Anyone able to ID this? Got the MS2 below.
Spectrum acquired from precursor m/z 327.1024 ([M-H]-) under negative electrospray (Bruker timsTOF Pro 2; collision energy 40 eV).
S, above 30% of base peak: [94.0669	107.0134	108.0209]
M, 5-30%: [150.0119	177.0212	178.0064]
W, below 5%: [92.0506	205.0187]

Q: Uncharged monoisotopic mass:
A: 328.1091
Q: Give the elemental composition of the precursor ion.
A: C17H16ClN4O-
Q: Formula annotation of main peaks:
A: 108.0209 C4H2N3O-; 94.0669 C6H8N-
Q: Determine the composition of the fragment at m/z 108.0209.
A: C4H2N3O-
Q: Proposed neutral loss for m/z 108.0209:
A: C13H14ClN
Q: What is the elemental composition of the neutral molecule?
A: C17H17ClN4O
Q: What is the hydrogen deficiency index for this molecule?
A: 11
Q: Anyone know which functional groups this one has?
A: amide; nitrile; benzene ring; pyrazole; aryl chloride
Q: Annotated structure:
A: CC1CC(C#N)(C(=O)Nc2cnn(Cc3ccc(Cl)cc3)c2)C1
